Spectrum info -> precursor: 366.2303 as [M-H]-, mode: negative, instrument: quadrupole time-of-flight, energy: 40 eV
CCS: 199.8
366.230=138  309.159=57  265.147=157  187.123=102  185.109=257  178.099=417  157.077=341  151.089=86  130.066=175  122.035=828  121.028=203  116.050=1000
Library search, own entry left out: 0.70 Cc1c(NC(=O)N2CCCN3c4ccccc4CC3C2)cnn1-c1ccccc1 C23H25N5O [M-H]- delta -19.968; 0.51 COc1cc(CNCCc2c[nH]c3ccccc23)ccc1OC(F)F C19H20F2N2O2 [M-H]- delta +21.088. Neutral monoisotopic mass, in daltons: 367.2372. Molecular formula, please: C21H29N5O. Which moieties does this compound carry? aniline nitrogen; urea; benzene ring; pyrazole. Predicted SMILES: CCC(C)n1ncc(NC(=O)N2CCCN3c4ccccc4CC3C2)c1C.
